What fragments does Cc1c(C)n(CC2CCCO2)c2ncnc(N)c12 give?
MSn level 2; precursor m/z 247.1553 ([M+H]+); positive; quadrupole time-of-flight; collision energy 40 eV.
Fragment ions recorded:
above 30% of base peak:
146.072 [C8H8N3+], 163.098 [C8H11N4+]
5-30%:
161.082 [C8H9N4+], 175.098 [C9H11N4+], 176.106, 247.156 [C13H19N4O+]
below 5%:
119.061, 121.076, 136.087, 149.095, 187.098 [C10H11N4+]
Collision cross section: 157.4
